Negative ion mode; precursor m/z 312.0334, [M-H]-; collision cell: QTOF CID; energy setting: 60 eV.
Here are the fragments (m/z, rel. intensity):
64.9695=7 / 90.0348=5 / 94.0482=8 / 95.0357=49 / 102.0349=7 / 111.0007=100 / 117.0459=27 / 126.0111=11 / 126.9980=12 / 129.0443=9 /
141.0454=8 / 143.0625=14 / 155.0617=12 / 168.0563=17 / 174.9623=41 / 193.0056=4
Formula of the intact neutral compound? C11H12ClN5O2S. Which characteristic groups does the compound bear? sulfonamide, benzene ring, pyrrolidine, aryl chloride. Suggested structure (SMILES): O=S(=O)(c1cccc(Cl)c1)N1CCC(c2nn[nH]n2)C1. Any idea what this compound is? 5-[1-(3-chlorobenzenesulfonyl)pyrrolidin-3-yl]-2H-1,2,3,4-tetrazole.
